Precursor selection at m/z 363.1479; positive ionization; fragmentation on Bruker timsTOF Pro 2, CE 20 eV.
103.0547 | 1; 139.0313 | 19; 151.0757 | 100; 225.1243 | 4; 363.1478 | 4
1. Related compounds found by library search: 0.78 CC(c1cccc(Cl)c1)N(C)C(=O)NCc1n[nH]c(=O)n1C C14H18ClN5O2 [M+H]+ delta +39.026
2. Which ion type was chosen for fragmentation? [M+H]+
3. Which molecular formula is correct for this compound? C19H23ClN2O3
4. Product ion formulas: 151.0757 C9H11O2+, 139.0313 C8H8Cl+
5. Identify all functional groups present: amide; methoxy; secondary amine; benzene ring; aryl chloride
6. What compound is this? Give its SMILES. O(C)c1cc(CNC(=O)CNC(C)c2ccccc2Cl)ccc1OC
